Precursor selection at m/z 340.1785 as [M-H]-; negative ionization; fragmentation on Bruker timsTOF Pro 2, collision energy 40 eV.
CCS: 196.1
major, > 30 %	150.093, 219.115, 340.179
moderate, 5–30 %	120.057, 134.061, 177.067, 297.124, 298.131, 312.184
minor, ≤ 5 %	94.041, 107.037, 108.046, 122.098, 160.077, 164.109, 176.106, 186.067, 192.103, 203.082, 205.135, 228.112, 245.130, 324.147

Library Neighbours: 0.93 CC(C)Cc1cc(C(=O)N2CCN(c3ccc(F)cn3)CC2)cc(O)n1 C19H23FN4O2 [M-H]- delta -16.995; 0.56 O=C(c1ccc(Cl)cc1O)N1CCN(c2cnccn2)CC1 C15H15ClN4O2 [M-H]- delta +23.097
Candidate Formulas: C18H23N5O2 (+1.8 ppm), C14H31NO6S (-4.2 ppm), C11H28FN7S2 (+7.7 ppm), C12H28ClN5O4 (+8.2 ppm); 32 CHNOPSFCl formulas within 10 ppm
Formula: C18H23N5O2
Fragments: 298.131 C15H16N5O2-, 219.115 C12H15N2O2-, 150.093 C9H12NO-
Rdbe: 10
Smiles: CC(C)Cc1cc(C(=O)N2CCN(c3ncccn3)CC2)cc(O)n1
Name: 6-(2-methylpropyl)-4-[4-(pyrimidin-2-yl)piperazine-1-carbonyl]pyridin-2-ol
